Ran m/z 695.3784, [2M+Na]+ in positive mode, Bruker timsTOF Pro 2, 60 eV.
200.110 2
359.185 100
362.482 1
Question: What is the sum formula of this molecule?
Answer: C20H24N4O
